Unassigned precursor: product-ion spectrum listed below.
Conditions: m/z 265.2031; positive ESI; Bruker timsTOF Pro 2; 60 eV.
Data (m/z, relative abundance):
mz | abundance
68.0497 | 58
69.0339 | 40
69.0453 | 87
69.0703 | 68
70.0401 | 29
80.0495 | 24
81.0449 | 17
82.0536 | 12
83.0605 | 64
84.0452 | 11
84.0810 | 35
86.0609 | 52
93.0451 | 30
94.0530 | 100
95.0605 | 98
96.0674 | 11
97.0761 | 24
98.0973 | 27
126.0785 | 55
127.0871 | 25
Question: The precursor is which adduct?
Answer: [M+H]+
Question: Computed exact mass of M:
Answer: 264.1950
Question: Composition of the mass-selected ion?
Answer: C14H25N4O+
Question: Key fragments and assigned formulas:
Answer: 94.0530 C5H6N2+, 86.0609 C4H8NO+, 69.0703 C5H9+, 69.0339 C4H5O+, 68.0497 C4H6N+
Question: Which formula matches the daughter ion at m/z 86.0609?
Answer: C4H8NO+
Question: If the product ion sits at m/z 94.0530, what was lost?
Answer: C9H19N2O
Question: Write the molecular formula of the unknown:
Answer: C14H24N4O
Question: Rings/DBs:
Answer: 5
Question: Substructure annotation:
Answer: secondary amine
Question: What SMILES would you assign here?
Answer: CC1(C)CCCC(NC2COCC2n2ccnn2)C1
